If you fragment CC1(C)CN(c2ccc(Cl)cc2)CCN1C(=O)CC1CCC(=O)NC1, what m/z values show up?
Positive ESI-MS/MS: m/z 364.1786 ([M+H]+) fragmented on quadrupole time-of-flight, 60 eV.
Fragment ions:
96.0445	100
122.0609	59
140.0269	51
152.0265	37
182.0731	30
140.0706	29
166.0867	28
124.0764	20
138.0917	20
127.0187	20
94.0659	19
167.0516	18
132.0817	17
95.0485	15
193.0655	15
118.0653	15
Ion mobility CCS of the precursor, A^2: 181.4
